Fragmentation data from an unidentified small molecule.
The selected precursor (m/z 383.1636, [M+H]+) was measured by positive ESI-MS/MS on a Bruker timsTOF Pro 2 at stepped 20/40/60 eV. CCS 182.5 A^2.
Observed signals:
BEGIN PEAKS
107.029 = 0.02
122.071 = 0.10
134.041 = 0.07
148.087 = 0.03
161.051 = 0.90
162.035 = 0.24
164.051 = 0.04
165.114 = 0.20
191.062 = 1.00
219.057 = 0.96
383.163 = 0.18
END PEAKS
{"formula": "C19H19FN6O2", "smiles": "Cc1cc2c(=O)n(CC(=O)N3CCN(c4ncccn4)CC3)cnc2cc1F", "name": "7-fluoro-6-methyl-3-{2-oxo-2-[4-(pyrimidin-2-yl)piperazin-1-yl]ethyl}-3,4-dihydroquinazolin-4-one"}
